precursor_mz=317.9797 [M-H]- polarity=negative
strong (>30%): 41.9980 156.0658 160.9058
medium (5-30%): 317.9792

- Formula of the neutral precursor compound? C11H14BrNO3S
- Functional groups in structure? amide; alcohol; thiophene; aryl bromide
- Propose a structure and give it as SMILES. O=C(NCC1(O)CCOCC1)c1cc(Br)cs1
- Instrument: Orbitrap ID-X
- Which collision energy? NCE 30
